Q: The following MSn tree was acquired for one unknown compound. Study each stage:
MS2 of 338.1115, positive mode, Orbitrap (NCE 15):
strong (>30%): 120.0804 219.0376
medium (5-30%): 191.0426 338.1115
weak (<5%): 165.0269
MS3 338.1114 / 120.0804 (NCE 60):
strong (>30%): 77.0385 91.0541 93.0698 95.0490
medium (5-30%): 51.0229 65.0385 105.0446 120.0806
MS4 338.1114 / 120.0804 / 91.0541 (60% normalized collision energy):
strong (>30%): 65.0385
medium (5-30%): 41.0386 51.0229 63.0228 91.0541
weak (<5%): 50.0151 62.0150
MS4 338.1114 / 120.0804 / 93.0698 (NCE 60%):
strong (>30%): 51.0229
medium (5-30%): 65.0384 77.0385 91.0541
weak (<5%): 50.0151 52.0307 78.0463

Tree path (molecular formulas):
C16H15F3N3O2+, minus C8H5F3N2O2 gives C8H10N+, minus CH3N gives C7H7+
C16H15F3N3O2+, minus C8H5F3N2O2 gives C8H10N+, minus CHN gives C7H9+
What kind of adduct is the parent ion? [M+H]+
Which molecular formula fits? C16H14F3N3O2
Can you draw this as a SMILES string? CC(C(=O)N1Cc2ccccc2C1)n1nc(C(F)(F)F)ccc1=O
